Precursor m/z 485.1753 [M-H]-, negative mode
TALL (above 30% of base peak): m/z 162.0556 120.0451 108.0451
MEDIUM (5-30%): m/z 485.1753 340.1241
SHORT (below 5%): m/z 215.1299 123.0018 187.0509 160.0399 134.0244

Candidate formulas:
C19H28F5N4O3P (+1.4 ppm), C18H33ClF2N6OS2 (+2.4 ppm), C26H26N6O2S (-2.5 ppm), C16H35ClF3N4O3PS (+3.6 ppm); 164 CHNOPSFCl formulas within 5 ppm
Deduce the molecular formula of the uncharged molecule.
C26H26N6O2S
Major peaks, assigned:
340.1241 C17H18N5OS-, 162.0556 C9H8NO2-, 123.0018 C5H3N2S-, 120.0451 C7H6NO-, 108.0451 C6H6NO-
What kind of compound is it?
Piperazines
What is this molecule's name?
Olmutinib
Putative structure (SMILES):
CN1CCN(c2ccc(Nc3nc(Oc4cccc(NC(=O)C=C)c4)c4sccc4n3)cc2)CC1
Instrument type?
Orbitrap ID-X
Which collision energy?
NCE 20/45/60 merged
